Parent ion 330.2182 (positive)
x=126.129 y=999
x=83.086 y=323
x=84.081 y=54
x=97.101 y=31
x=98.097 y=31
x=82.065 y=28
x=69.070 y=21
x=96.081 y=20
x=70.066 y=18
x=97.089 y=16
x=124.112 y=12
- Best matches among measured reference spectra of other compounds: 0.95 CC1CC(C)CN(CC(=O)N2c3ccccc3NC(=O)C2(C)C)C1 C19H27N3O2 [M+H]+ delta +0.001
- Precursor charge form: [M+H]+
- Which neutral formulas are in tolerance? C19H27N3O2 (+1.8 ppm), C9H25F2N9O2 (+3.0 ppm), C18H32ClNO2 (-3.7 ppm); 20 CHNOPSFCl formulas within 10 ppm
- Identify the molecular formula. C19H27N3O2
- Double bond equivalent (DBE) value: 8
- Molecular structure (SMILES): C1CCN(c2cccc(NC(=O)CN3CC(C)CC(C)C3)c2)C1=O
- Instrument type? Bruker timsTOF Pro 2
- Energy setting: 60 eV
- CCS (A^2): 182.2
